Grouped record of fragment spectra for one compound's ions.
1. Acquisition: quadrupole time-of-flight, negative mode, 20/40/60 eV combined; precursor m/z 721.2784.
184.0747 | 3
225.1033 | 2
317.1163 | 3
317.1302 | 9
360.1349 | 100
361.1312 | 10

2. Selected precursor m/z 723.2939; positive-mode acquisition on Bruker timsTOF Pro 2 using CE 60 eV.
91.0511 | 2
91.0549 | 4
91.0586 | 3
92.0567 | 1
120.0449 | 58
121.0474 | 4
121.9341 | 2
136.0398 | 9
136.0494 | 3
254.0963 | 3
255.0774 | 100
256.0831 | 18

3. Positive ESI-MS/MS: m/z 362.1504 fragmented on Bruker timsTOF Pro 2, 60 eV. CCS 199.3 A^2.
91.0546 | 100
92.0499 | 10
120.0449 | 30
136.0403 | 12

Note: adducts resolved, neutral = 361.1428 from 721.2784 as [2M-H]-; 361.1433 from 723.2939 as [2M+H]+; 361.1431 from 362.1504 as [M+H]+.
From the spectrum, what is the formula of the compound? C21H19N3O3. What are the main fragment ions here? from the [2M-H]- precursor, 360.1349 C21H18N3O3-. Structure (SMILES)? c1cc(C(=O)NCc2ccccc2)ccc1NC(=O)c1c[nH]c(=O)cc1C.
